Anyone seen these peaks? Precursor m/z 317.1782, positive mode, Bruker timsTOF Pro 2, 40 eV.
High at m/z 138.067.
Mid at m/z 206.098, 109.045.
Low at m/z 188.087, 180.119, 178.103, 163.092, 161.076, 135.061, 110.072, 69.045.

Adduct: [M+H]+
Formula: C17H21FN4O
Smiles: Cc1cc(NC(=O)N2CCCC2Cc2ccc(F)cc2)n(C)n1
